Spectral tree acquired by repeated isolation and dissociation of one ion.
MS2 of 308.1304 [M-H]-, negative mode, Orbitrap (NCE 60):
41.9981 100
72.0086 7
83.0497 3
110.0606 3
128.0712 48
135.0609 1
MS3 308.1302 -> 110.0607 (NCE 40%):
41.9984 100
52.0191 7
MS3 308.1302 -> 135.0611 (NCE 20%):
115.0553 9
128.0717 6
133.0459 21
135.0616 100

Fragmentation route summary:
C16H19FNO4- -(C10H11FO3)-> C6H8NO-
C16H19FNO4- -(C7H11NO4)-> C9H8F-
Based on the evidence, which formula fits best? C16H20FNO4. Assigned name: 2-[(3-fluorophenyl)methyl]-3-[(oxan-2-yl)formamido]propanoic acid. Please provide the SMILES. O=C(O)C(CNC(=O)C1CCCCO1)Cc1cccc(F)c1.
